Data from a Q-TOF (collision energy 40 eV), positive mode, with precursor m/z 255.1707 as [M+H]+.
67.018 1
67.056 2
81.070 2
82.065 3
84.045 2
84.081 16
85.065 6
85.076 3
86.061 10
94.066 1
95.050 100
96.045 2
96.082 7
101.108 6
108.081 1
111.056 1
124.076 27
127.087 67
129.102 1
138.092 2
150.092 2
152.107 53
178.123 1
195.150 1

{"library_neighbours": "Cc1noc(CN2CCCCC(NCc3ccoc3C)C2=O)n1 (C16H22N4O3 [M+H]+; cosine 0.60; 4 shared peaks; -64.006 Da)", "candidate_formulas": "C13H22N2O3 (+1.5 ppm), C10H23FN2O4 (-3.0 ppm), C8H23ClN6O (+4.9 ppm), C7H23N6O2P (+5.6 ppm), C11H19FN6 (-8.3 ppm); 8 CHNOPSFCl formulas within 10 ppm", "formula": "C13H22N2O3", "precursor_ion": "C13H23N2O3+", "smiles": "COC1(CC(=O)N2CCCNC(=O)C2C)CCC1"}
